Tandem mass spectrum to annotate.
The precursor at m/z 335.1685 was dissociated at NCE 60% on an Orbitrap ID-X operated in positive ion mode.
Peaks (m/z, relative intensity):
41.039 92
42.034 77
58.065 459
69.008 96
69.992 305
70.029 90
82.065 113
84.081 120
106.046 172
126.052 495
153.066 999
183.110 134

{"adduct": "[M+H]+", "formula": "C14H21F3N4O2", "smiles": "CC(C)c1cc(NC(=O)N2CCN(CC(F)(F)F)C(C)C2)no1"}
